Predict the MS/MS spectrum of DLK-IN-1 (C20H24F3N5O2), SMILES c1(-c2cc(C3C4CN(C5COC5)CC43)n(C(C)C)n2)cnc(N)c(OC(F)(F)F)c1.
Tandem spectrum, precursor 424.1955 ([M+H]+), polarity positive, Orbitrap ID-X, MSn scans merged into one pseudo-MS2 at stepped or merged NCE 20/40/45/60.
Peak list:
m/z 56.0493 0.593 [C3H6N+]; 86.0596 0.299 [C4H8NO+]; 94.0649 0.078 [C6H8N+]; 257.0648 0.094 [C10H8F3N4O+]; 285.0963 0.165 [C12H12F3N4O+]; 297.0963 0.148 [C13H12F3N4O+]; 309.0965 0.103 [C14H12F3N4O+]; 327.1430 0.134 [C15H18F3N4O+]; 339.1427 0.284 [C16H18F3N4O+]; 352.1382 0.084 [C16H17F3N5O+]; 394.1850 0.534 [C19H23F3N5O+]; 424.1956 1.000 [C20H25F3N5O2+]
